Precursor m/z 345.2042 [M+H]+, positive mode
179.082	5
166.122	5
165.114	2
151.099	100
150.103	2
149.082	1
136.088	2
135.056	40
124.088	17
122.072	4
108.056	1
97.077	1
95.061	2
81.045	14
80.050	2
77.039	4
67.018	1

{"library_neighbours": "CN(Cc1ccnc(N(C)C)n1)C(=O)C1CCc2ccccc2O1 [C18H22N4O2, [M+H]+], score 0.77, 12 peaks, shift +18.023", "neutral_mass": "344.1961", "formula": "C17H24N6O2", "fragments": "179.082 C9H11N2O2+; 151.099 C7H11N4+; 135.056 C7H7N2O+; 124.088 C6H10N3+; 122.072 C6H8N3+; 81.045 C4H5N2+", "smiles": "CC1Cc2c(C(=O)N(C)Cc3ccnc(N(C)C)n3)n[nH]c2C(C)O1", "instrument": "Bruker timsTOF Pro 2", "collision_energy": "60 eV", "ccs": "191.4"}
